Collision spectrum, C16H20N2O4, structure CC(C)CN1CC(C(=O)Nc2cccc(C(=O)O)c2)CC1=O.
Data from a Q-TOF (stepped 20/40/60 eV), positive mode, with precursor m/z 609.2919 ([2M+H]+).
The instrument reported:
305.1497 = 100 [C16H21N2O4+]
86.0969 = 13 [C5H12N+]
120.0454 = 7 [C7H6NO+]
287.1396 = 4 [C16H19N2O3+]
Ion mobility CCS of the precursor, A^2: 238.3
